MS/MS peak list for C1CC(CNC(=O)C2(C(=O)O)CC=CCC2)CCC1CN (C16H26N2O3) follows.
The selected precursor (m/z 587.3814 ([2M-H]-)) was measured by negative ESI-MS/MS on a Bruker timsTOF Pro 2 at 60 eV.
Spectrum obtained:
+++ >30%:
249.198 [C15H25N2O-]
++ 5-30%:
108.045 [C6H6NO-] 247.180 [C15H23N2O-]
Collision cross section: 253.8
